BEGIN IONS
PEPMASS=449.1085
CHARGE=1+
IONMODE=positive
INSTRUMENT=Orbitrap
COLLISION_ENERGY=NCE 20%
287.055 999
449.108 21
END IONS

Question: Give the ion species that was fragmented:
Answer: [M+H]+
Question: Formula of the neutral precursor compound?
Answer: C21H20O11
Question: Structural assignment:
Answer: O=c1cc(-c2ccc(O)c(O)c2)oc2cc(OC3OC(CO)C(O)C(O)C3O)cc(O)c12
Question: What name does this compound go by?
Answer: Cynaroside
